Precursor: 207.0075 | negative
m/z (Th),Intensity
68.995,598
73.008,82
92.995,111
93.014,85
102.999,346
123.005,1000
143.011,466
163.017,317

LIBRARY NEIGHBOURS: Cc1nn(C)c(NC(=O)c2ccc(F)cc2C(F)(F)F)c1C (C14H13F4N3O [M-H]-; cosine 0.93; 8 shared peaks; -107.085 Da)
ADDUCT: [M-H]-
CANDIDATE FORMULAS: C8H4F4O2 (+0.2 ppm), C6HFN6O2 (+1.3 ppm), C8H5ClN4O (-2.0 ppm), C6H9FN2OS2 (+3.6 ppm); 8 CHNOPSFCl formulas within 5 ppm
FORMULA: C8H4F4O2
RDBE: 5
GROUPS: carboxylic acid; benzene ring; trifluoromethyl; aryl fluoride
SMILES: O=C(O)c1ccc(F)cc1C(F)(F)F
INSTRUMENT: Orbitrap ID-X
COLLISION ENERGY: NCE 60
